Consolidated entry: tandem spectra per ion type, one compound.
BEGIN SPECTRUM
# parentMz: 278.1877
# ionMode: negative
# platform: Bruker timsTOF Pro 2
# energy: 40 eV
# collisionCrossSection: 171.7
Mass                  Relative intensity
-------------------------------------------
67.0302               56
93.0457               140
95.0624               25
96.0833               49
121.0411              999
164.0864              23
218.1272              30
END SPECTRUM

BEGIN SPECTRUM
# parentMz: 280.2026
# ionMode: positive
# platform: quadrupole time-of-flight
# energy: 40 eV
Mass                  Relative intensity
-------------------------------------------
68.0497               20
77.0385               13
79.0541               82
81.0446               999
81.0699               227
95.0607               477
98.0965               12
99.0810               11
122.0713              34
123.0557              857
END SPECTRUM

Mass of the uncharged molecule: 279.1950 from 278.1877 as [M-H]-, 279.1953 from 280.2026 as [M+H]+.
1. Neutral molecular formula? C15H25N3O2
2. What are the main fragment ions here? from the [M+H]+ precursor, 123.0557 C6H7N2O+, 95.0607 C5H7N2+, 81.0699 C6H9+, 81.0446 C4H5N2+, 79.0541 C6H7+
3. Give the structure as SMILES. N(C(=O)CCc1c[nH]cn1)C1CC(OC(C)C)C1(C)C
4. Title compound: N-[2,2-dimethyl-3-(propan-2-yloxy)cyclobutyl]-3-(1H-imidazol-4-yl)propanamide
